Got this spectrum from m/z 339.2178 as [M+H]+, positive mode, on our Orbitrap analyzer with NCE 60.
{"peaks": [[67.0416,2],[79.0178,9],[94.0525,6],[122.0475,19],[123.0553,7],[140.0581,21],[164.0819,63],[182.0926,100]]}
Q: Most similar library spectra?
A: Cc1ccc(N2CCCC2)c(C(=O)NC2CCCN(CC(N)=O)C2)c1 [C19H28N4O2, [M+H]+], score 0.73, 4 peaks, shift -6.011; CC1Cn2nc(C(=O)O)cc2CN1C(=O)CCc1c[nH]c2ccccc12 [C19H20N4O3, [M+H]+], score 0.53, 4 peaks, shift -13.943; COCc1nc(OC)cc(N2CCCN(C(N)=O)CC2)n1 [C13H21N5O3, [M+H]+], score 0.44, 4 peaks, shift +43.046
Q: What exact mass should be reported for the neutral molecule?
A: 338.2107
Q: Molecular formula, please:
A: C20H26N4O
Q: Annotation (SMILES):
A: CC1Cn2nc(C(=O)N3CCC(Cc4ccccc4)CC3)cc2CN1
